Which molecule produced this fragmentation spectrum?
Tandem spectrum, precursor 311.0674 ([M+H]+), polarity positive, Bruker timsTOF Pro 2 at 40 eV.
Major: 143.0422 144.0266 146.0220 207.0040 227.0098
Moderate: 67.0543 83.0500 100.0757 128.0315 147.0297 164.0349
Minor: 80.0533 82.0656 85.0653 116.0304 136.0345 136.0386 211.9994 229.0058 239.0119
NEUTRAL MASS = 310.0599
PRECURSOR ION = C11H14F3N2O3S+
FRAGMENTS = 227.0098 C6H6F3N2O2S+; 211.9994 C6H5F3NO2S+; 207.0040 C6H5F2N2O2S+; 146.0220 C6H3F3N+; 100.0757 C5H10NO+; 83.0500 C5H7O+; 82.0656 C5H8N+; 67.0543 C5H7+
FORMULA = C11H13F3N2O3S
RDBE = 5
GROUPS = sulfonamide; pyridine; trifluoromethyl
SMILES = O=S(=O)(NC1CCCOC1)c1ccc(C(F)(F)F)nc1
